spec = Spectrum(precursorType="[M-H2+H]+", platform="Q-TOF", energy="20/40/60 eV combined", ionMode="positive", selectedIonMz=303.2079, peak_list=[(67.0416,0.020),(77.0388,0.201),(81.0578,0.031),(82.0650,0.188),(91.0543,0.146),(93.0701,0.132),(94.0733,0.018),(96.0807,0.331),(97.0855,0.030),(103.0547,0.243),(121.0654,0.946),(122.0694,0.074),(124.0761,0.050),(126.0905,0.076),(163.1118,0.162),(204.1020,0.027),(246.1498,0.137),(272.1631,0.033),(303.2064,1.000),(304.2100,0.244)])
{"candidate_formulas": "C17H33ClO2 (-2.1 ppm), C18H28N2O2 (+3.9 ppm), C15H32N2O2S (-7.2 ppm), C11H25FN8O (+9.0 ppm); 10 CHNOPSFCl formulas within 10 ppm", "formula": "C18H28N2O2", "fragments": "121.0654 C8H9O+; 103.0547 C8H7+; 96.0807 C6H10N+; 82.0650 C5H8N+; 77.0388 C6H5+", "diagnostic_ions": "91.0543 = benzyl/tropylium; 77.0388 = phenyl", "smiles": "CC(C)Oc1ccc(CCNC(=O)CC2CCN(C)C2)cc1", "name": "2-(1-methylpyrrolidin-3-yl)-N-{2-[4-(propan-2-yloxy)phenyl]ethyl}acetamide"}
